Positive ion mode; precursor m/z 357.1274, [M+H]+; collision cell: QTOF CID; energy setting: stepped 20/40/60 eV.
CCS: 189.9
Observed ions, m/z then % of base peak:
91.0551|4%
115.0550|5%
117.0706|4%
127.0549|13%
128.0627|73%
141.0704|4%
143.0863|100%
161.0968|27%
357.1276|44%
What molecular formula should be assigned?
C19H20N2O3S
Deduced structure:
c1cc(S(C)(=O)=O)ccc1-c1noc(-c2ccccc2CC(C)C)n1
